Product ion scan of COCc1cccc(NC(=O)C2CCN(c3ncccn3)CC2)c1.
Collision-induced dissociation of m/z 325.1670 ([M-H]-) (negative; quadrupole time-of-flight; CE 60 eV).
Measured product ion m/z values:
94.0422 100
103.0401 2
103.0455 4
105.0578 6
106.0667 29
117.0469 3
136.0766 48
143.0637 2
